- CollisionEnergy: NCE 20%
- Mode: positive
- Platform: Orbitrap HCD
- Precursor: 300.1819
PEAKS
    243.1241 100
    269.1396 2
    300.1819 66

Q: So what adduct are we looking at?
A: [M+H]+
Q: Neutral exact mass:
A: 299.1746
Q: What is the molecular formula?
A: C16H21N5O
Q: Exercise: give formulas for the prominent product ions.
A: 243.1241 C13H15N4O+
Q: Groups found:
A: tertiary amine, pyridine, piperazine
Q: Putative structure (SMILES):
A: CN1CCN(c2ccc(-c3noc(CC4CC4)n3)cn2)CC1
